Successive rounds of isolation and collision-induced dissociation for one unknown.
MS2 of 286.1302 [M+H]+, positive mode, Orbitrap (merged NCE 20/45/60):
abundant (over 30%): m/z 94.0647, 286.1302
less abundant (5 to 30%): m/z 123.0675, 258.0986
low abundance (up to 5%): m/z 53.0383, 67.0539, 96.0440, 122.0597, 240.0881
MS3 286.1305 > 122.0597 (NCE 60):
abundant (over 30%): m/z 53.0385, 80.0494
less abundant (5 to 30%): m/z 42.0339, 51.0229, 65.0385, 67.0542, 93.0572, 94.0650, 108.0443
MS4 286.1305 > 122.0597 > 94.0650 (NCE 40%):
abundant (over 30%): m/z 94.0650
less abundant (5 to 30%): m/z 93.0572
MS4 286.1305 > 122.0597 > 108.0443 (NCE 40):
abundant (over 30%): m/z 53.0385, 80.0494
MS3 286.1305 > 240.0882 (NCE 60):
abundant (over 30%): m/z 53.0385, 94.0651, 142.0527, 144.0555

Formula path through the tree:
C14H16N5O2+ -(C7H8N4O)-> C7H8NO+ -(CO)-> C6H8N+
C14H16N5O2+ -(C7H8N4O)-> C7H8NO+ -(CH2)-> C6H6NO+
C14H16N5O2+ -(C2H6O)-> C12H10N5O+
Formula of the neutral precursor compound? C14H15N5O2. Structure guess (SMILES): CCn1ncc2ncn(Cc3ccn(C)c(=O)c3)c(=O)c21.
